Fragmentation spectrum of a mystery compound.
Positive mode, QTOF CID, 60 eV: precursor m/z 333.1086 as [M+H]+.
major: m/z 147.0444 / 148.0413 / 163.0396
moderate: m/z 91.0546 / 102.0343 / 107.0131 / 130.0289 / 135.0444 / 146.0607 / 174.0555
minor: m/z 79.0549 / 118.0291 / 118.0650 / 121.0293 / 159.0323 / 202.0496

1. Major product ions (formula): 174.0555 C10H8NO2+, 148.0413 C8H6NO2+, 135.0444 C8H7O2+
2. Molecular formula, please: C16H16N2O6
3. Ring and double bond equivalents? 10
4. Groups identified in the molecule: carboxylic acid, amide, benzene ring
5. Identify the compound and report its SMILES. CN(CCC(=O)O)C(=O)c1ncoc1-c1ccc2c(c1)OCCO2
